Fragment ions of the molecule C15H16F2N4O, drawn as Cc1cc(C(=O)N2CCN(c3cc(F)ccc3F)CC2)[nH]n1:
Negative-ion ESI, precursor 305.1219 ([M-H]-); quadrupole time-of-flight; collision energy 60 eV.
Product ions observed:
81.0433;10(C4H5N2-) 88.0189;48(C6H2N-) 108.0228;19 108.0264;49 108.0321;6(C5H4N2O-) 120.0247;6(C7H3FN-) 128.0312;100(C6H4F2N-) 132.0316;6(C7H4N2O-) 173.0377;24 176.0374;6 189.0486;14 201.0485;5
CCS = 175.1
